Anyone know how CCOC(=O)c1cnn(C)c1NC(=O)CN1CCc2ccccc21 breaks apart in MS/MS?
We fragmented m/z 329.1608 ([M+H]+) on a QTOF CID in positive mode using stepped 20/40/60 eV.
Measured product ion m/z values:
masses = [105.0701, 115.0545, 117.0577, 118.0652, 119.0732, 130.0655, 132.0815, 283.1196, 329.1602]
heights = [4, 4, 14, 8, 13, 9, 100, 14, 2]
